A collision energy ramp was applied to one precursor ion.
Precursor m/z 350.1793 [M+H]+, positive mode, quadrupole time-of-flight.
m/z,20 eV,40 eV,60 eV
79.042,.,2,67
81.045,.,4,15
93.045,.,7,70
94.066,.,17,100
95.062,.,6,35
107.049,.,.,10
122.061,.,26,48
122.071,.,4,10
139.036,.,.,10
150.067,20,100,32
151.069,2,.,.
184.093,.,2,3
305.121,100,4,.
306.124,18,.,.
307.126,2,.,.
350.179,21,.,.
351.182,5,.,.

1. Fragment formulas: 305.121 C15H15F2N4O+, 150.067 C7H8N3O+, 139.036 C8H5F2+, 122.071 C6H8N3+, 93.045 C5H5N2+, 81.045 C4H5N2+
2. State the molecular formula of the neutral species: C17H21F2N5O
3. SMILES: N(CC(c1c(F)cccc1F)N(C)C)C(=O)c1ccc(N(C)C)nn1
4. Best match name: N-[2-(2,6-difluorophenyl)-2-(dimethylamino)ethyl]-6-(dimethylamino)pyridazine-3-carboxamide
